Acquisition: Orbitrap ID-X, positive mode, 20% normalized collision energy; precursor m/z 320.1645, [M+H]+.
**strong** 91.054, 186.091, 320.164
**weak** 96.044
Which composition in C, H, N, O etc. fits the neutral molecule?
C21H21NO2
Structure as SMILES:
COc1cccc(C2CC3C(=O)C=CC2N3Cc2ccccc2)c1
Compound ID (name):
8-benzyl-6-(3-methoxyphenyl)-8-azabicyclo[3.2.1]oct-3-en-2-one
